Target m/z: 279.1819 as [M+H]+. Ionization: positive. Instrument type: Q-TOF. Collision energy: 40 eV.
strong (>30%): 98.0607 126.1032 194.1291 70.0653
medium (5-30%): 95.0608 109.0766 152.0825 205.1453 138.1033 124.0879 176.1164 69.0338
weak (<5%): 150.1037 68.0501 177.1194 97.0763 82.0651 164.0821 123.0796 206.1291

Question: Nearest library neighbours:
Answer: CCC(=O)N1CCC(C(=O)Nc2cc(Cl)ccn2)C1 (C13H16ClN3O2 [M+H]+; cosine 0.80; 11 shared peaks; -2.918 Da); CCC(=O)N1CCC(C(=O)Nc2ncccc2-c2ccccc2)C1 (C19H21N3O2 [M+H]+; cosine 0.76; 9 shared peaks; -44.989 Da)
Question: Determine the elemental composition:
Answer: C14H22N4O2
Question: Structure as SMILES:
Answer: CCC(=O)N1CCC(C(=O)Nc2cn(C)nc2CC)C1
